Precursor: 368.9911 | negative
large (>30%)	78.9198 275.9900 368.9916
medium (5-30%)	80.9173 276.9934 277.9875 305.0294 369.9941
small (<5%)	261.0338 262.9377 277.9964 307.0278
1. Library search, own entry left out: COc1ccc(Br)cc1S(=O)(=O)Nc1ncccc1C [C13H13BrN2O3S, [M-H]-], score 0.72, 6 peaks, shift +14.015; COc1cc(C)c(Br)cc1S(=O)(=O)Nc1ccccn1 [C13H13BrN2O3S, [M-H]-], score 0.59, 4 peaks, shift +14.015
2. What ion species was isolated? [M-H]-
3. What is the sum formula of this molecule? C14H15BrN2O3S
4. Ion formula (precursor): C14H14BrN2O3S-
5. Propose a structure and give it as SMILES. CCOc1cc(S(=O)(=O)Nc2ncccc2C)ccc1Br
6. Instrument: Bruker timsTOF Pro 2
7. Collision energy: stepped 20/40/60 eV
8. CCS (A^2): 176.7
